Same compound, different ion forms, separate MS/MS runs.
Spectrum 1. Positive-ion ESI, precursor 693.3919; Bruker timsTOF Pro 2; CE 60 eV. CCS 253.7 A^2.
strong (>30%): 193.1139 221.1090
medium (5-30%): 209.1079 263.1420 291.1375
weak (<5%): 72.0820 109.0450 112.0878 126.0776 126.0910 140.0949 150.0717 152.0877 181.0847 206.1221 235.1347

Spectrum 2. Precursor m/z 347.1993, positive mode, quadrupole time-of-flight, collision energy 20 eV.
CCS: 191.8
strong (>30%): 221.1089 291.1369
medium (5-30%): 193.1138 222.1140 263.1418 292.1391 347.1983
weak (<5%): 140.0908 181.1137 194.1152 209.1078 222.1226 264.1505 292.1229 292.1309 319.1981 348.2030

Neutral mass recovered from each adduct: 346.1923 from 693.3919 as [2M+H]+, 346.1920 from 347.1993 as [M+H]+.
{"formula": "C17H23FN6O", "fragments": "from the [M+H]+ precursor, 291.1369 C13H16FN6O+, 263.1418 C12H16FN6+, 221.1089 C12H14FN2O+, 193.1138 C11H14FN2+", "smiles": "CC(C)(C)n1nnnc1CN1CCN(Cc2cccc(F)c2)C(=O)C1"}
